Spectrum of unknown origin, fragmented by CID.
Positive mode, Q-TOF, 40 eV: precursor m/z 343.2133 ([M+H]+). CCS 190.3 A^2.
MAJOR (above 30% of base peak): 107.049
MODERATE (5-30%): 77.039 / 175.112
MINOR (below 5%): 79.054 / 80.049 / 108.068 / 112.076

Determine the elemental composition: C19H26N4O2
2D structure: COC1CN(Cc2cccc(OC3CCCC3)c2)CC1c1c[nH]nn1
